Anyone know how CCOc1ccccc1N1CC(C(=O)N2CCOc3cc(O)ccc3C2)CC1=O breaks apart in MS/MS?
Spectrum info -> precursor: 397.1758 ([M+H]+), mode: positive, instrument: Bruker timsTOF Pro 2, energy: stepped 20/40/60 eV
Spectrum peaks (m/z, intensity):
short (below 5%) | 77.039 [C6H5+],94.066 [C6H8N+],106.066 [C7H8N+],148.076 [C9H10NO+]
medium (5-30%) | 95.050 [C6H7O+],120.045 [C7H6NO+],122.061 [C7H8NO+],126.055 [C6H8NO2+],135.069 [C8H9NO+],248.093 [C13H14NO4+],275.140 [C15H19N2O3+]
tall (above 30% of base peak) | 150.092 [C9H12NO+],397.177 [C22H25N2O5+]
